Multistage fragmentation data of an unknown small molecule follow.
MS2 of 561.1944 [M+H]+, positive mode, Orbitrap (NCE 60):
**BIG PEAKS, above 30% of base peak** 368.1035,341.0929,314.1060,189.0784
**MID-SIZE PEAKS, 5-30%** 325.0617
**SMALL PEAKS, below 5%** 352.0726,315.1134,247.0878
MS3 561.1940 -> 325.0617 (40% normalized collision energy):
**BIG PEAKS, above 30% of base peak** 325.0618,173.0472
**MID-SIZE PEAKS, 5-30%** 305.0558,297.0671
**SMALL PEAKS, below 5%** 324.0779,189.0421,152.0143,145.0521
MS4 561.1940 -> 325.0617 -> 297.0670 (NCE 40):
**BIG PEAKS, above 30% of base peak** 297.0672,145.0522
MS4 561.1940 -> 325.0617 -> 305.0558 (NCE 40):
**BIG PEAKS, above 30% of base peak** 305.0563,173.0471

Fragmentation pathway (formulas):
C30H27F2N4O5+ -(C13H17FN2O)-> C17H10FN2O4+ -(CO)-> C16H10FN2O3+
C30H27F2N4O5+ -(C13H17FN2O)-> C17H10FN2O4+ -(FH)-> C17H9N2O4+
1. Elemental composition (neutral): C30H26F2N4O5
2. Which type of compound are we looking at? Benzene and substituted derivatives / Anilides
3. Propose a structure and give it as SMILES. c1(OC)cc2c(Oc3ccc(NC(=O)c4nn(-c5ccc(F)cc5C)cc4OCC)cc3F)ccnc2cc1OC
